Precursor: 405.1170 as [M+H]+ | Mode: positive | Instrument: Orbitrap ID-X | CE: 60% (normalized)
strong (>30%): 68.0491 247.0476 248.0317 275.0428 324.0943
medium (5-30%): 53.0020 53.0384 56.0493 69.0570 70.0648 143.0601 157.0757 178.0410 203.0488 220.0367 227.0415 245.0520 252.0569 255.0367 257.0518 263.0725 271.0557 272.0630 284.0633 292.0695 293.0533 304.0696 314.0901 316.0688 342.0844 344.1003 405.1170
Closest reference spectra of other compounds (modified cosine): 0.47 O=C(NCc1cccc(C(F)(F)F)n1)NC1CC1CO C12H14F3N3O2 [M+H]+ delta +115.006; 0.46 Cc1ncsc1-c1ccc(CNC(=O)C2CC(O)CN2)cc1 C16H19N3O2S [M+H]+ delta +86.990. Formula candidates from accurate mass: C19H15F3N4O3 (+0.2 ppm), C16H22ClFN4O3S (+3.0 ppm), C23H23Cl2FO (-3.2 ppm), C14H26Cl2N2O7 (-4.9 ppm); 100 CHNOPSFCl formulas within 5 ppm. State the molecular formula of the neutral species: C19H15F3N4O3. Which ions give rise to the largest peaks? 324.0943 C18H12F2N3O+; 275.0428 C14H6F3N2O+; 247.0476 C13H6F3N2+. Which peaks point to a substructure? 70.0648 = pyrrolinium (proline/pyrrolidine immonium). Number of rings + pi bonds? 13. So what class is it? Diazanaphthalenes / Naphthyridines. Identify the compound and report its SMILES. NC1CCN(c2nc3c(cc2F)c(=O)c(C(=O)O)cn3-c2ccc(F)cc2F)C1. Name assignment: Tosufloxacin.
